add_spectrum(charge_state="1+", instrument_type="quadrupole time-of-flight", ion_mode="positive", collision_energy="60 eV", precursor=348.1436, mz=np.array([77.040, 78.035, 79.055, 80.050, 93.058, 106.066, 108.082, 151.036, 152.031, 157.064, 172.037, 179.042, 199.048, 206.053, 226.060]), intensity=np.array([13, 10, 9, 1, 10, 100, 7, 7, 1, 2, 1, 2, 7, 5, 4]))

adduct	[M+H]+
formula	C17H16F3N5
smiles	Cc1ncccc1CNC(c1cccc(C(F)(F)F)c1)c1nnc[nH]1
